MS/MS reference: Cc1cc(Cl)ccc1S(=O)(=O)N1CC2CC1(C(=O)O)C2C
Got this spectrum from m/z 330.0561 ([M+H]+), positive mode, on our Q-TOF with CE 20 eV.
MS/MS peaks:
m/z 94.066 (rel. 45)[C6H8N+] 96.082 (rel. 53)[C6H10N+] 122.061 (rel. 4)[C7H8NO+] 124.076 (rel. 19)[C7H10NO+] 125.016 (rel. 32)[C7H6Cl+] 144.988 (rel. 14)[C6H6ClS+] 153.018 (rel. 12) 172.983 (rel. 70)[C7H6ClOS+] 188.978 (rel. 85)[C7H6ClO2S+] 215.989 (rel. 4)[C8H7ClNO2S+] 218.005 (rel. 3) 220.090 (rel. 8) 232.089 (rel. 4) 284.051 (rel. 35)[C13H15ClNO2S+] 312.047 (rel. 100)[C14H15ClNO3S+] 330.057 (rel. 20)[C14H17ClNO4S+]
Collision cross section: 165.1
